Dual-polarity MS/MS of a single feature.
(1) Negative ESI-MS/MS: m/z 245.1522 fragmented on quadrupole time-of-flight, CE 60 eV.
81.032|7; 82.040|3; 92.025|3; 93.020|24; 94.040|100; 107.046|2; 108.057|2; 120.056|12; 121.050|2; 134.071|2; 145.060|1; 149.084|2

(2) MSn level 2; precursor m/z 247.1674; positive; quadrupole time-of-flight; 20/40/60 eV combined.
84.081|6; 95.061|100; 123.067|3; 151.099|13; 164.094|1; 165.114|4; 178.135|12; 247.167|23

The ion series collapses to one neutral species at 246.1595 from 245.1522 as [M-H]-, 246.1601 from 247.1674 as [M+H]+.
- Molecular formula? C12H18N6
- Fragmentation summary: from the [M-H]- precursor, 120.056 C6H6N3-, 94.040 C4H4N3-, 93.020 C3HN4-, 82.040 C3H4N3-, 81.032 C3H3N3-
- Can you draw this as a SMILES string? Cn1nccc1CN1CCCCC1c1nc[nH]n1
